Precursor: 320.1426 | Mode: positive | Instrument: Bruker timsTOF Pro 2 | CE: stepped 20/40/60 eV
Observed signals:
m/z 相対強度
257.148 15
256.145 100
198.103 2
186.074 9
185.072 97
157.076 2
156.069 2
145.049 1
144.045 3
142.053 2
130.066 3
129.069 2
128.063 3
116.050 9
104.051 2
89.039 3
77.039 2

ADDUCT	[M+H]+
FRAGMENTS	256.145 C15H18N3O+; 185.072 C11H9N2O+
DIAGNOSTIC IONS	77.039 = phenyl
FORMULA	C16H21N3O2S
RDBE	8
NAME	N-(1-methanesulfinylpropan-2-yl)-N,3-dimethyl-1-phenyl-1H-pyrazole-4-carboxamide
SMILES	Cc1nn(-c2ccccc2)cc1C(=O)N(C)C(C)CS(C)=O
